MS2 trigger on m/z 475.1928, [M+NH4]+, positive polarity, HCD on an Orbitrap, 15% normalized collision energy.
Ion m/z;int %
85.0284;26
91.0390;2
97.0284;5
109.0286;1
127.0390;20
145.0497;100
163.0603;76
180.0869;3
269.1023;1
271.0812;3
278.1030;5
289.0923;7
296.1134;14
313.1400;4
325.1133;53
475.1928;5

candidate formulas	C20H27NO11 (+1.2 ppm), C14H28FN7O5S2 (+2.7 ppm), C16H26ClF6N3O3 (+5.0 ppm); 121 CHNOPSFCl formulas within 5 ppm
formula	C20H27NO11
fragments	325.1133 C12H21O10+; 296.1134 C14H18NO6+; 289.0923 C12H17O8+; 163.0603 C6H11O5+; 145.0497 C6H9O4+; 127.0390 C6H7O3+; 97.0284 C5H5O2+; 85.0284 C4H5O2+
np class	Amino acids and Peptides > Amino acid glycosides
smiles	N#CC(OC1OC(COC2OC(CO)C(O)C(O)C2O)C(O)C(O)C1O)c1ccccc1
